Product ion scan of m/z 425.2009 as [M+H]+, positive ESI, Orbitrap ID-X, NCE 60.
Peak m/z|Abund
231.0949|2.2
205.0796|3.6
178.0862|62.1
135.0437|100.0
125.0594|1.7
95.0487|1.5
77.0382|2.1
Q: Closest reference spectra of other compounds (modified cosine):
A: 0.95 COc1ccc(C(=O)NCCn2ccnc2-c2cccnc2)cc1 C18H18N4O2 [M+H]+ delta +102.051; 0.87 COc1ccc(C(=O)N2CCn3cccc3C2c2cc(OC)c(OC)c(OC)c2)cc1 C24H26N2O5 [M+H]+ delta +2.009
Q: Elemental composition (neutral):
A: C23H28N4O2S
Q: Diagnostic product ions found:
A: 135.0437 = methylenedioxybenzyl or methoxybenzoyl; 77.0382 = phenyl
Q: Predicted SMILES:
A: COc1ccc(C(=O)NCCN2CCN(c3nc4c(C)c(C)ccc4s3)CC2)cc1
